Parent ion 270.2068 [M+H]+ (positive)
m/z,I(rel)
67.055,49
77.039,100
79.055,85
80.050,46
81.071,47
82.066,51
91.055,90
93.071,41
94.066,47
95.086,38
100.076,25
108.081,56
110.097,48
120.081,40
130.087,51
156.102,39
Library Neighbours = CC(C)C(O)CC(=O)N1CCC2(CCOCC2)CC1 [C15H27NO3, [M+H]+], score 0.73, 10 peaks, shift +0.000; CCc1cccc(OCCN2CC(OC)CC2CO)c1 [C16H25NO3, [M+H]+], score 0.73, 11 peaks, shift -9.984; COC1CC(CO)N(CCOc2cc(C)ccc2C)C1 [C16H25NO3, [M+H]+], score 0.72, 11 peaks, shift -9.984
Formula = C15H27NO3
Precursor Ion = C15H28NO3+
Fragments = 91.055 C7H7+; 79.055 C6H7+; 77.039 C6H5+
Smiles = OCC1CC(O)CN1CC1CCC2(CCCCC2)O1
Name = 5-(hydroxymethyl)-1-({1-oxaspiro[4.5]decan-2-yl}methyl)pyrrolidin-3-ol
Instrument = Bruker timsTOF Pro 2
Collision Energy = 60 eV
Ccs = 165.4
